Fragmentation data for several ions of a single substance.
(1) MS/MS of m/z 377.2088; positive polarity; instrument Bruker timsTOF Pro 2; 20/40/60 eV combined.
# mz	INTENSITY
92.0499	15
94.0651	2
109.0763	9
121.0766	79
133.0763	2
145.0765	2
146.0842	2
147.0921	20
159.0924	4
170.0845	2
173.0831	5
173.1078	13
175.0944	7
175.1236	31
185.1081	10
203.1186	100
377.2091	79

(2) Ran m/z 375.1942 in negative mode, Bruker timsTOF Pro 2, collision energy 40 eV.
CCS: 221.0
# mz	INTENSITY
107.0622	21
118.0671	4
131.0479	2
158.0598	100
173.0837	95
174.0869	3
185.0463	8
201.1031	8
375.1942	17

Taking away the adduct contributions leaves 376.2015 from 377.2088 as [M+H]+; 376.2015 from 375.1942 as [M-H]-.
FORMULA: C21H24N6O
FRAGMENTS: from the [M-H]- precursor, 201.1031 C12H13N2O-; 185.0463 C9H5N4O-; 173.0837 C9H9N4-; 118.0671 C8H8N-; 107.0622 C6H7N2-
NAME: N-[4-(1-methyl-1H-1,2,4-triazol-3-yl)phenyl]-1-(5-methylpyridin-2-yl)piperidine-4-carboxamide
SMILES: C1CN(c2ccc(C)cn2)CCC1C(=O)Nc1ccc(-c2ncn(C)n2)cc1
